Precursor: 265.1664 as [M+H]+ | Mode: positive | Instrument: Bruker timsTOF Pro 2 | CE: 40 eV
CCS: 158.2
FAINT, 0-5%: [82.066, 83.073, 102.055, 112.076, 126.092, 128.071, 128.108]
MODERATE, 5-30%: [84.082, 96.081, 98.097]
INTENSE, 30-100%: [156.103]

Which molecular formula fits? C13H20N4O2. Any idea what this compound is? 1-[(2S)-2-[(4-cyclopropyl-1H-1,2,3-triazol-1-yl)methyl]pyrrolidin-1-yl]-2-methoxyethan-1-one. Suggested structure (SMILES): O(C)CC(=O)N1CCCC1Cn1cc(C2CC2)nn1.
